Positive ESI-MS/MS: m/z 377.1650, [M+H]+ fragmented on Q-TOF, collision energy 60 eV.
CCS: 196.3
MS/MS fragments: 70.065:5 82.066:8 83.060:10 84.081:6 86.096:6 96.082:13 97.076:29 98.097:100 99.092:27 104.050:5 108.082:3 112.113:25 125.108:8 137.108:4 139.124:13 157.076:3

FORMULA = C18H24N4O3S
SMILES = CC(C)(O)CN1CCN(S(=O)(=O)c2cnc(-c3ccccc3)nc2)CC1
